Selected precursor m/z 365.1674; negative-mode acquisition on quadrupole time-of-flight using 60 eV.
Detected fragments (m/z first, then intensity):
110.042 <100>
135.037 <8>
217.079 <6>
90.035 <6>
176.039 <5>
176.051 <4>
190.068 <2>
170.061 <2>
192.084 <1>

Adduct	[M-H]-
Formula	C22H23FN2O2
Smiles	CC1CC1C(=O)Nc1ccc(F)cc1C(=O)NC1CCc2ccccc2C1
